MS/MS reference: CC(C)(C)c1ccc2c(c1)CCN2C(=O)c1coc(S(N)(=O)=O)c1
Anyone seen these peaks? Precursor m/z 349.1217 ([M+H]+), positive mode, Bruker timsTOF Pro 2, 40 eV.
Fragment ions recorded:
dominant: 173.9861 | intermediate: 146.0609, 156.0813, 175.9832, 184.0761, 293.0592 | minor: 91.0540, 95.0128, 118.0655, 119.0718, 120.0805, 128.0496, 131.0859, 211.0632, 212.0714, 295.0568
